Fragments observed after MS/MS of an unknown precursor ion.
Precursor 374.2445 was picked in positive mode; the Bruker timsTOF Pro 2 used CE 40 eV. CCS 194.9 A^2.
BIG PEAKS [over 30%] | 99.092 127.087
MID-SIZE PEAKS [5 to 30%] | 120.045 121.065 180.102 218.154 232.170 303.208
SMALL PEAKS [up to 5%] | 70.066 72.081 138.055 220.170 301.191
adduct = [M+H]+
formula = C21H31N3O3
smiles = N1(CC(=O)N2CCC(CCc3ccc(OC)cc3)CC2)CCN(C)C(=O)C1
